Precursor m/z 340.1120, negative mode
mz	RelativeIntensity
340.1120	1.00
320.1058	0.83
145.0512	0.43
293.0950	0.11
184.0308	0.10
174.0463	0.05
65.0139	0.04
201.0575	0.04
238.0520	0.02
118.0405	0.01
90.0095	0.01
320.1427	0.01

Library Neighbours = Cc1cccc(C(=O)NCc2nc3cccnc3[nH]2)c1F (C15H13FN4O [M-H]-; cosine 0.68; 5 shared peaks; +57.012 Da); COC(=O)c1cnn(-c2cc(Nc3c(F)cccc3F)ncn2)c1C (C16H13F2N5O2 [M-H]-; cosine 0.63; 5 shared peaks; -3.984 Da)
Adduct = [M-H]-
Formula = C16H13F2N7
Precursor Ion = C16H12F2N7-
Smiles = CCc1nn(-c2cc(Nc3c(F)cccc3F)ncn2)c(N)c1C#N
Instrument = Orbitrap ID-X
Collision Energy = 20% (normalized)
